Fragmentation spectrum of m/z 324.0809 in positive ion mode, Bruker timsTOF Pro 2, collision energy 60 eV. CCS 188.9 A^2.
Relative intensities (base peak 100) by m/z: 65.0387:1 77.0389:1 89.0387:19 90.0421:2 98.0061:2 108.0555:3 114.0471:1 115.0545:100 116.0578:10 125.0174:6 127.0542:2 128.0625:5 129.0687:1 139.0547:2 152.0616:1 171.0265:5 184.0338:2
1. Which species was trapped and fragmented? [M+H]+
2. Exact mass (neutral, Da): 323.0728
3. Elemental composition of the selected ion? C17H14N3O2S+
4. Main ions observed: 115.0545 C9H7+
5. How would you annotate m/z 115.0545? C9H7+
6. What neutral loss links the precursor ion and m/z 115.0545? C8H7N3O2S
7. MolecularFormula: C17H13N3O2S
8. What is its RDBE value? 13
9. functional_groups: ester; benzene ring; pyrazole; thiazole; alkyne
10. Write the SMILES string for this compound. Cn1cc(-c2ncc(C(=O)OCC#Cc3ccccc3)s2)cn1
